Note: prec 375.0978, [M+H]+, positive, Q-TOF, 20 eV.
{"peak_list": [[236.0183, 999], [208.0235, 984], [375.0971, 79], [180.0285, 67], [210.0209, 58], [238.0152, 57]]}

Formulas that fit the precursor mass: C17H10F4N6 (+0.6 ppm), C19H16F2N2O2S (+1.3 ppm), C15H17F6O2P (+9.3 ppm); 153 CHNOPSFCl formulas within 10 ppm. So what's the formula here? C19H16F2N2O2S. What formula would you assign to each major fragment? 236.0183 C11H7FNO2S+. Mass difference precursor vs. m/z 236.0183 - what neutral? C8H10FN. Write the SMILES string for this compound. O=C(Cn1c(-c2ccccc2F)csc1=O)NCCc1ccc(F)cc1.
